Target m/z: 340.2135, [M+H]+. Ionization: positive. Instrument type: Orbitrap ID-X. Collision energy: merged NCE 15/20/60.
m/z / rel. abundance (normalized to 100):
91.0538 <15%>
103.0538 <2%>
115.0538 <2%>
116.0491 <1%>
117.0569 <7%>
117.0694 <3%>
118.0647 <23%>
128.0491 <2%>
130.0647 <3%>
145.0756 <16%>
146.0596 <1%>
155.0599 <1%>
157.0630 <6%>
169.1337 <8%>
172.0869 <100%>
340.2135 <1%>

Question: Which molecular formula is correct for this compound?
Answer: C19H25N5O
Question: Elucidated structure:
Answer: CC(NCCCC1(C#N)CCOCC1)c1ccc(-n2cncn2)cc1
